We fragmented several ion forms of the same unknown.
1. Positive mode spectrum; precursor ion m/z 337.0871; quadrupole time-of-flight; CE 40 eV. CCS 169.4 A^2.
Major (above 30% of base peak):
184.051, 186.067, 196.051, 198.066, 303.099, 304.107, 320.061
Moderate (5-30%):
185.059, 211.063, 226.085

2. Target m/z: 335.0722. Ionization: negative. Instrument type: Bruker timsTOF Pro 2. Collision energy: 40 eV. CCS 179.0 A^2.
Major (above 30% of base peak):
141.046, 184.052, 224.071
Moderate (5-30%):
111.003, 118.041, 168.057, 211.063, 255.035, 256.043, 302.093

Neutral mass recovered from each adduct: 336.0798 from 337.0871 as [M+H]+, 336.0795 from 335.0722 as [M-H]-.
Q: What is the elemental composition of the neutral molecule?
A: C16H12N6OS
Q: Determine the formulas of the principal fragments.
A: from the [M-H]- precursor, 256.043 C12H8N4OS-, 255.035 C12H7N4OS-, 224.071 C12H8N4O-, 211.063 C11H7N4O-, 111.003 C4H3N2S-
Q: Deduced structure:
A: O=c1[nH]c(CSc2ncccn2)nc2c1cnn2-c1ccccc1
